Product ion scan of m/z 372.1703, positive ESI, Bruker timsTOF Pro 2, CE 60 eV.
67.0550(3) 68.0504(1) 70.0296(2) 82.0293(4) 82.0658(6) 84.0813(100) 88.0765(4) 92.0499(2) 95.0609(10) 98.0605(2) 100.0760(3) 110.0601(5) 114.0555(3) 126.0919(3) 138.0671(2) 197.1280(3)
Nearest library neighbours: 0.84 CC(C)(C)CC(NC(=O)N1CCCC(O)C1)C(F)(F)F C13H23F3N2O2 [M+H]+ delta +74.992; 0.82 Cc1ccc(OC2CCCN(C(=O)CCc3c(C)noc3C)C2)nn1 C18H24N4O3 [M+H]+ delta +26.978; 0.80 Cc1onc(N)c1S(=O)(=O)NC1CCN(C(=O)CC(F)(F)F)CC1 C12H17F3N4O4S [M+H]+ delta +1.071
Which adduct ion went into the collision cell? [M+H]+
Which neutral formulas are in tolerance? C15H25N5O4S (+0.8 ppm), C16H18FN9O (+3.2 ppm), C14H30ClN3O4S (-4.1 ppm), C13H28ClFN5O2P (-6.2 ppm); 67 CHNOPSFCl formulas within 10 ppm
Formula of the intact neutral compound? C15H25N5O4S
Connectivity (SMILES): O=C(NCCc1cn[nH]c1)N1CCCC(S(=O)(=O)N2CCOCC2)C1
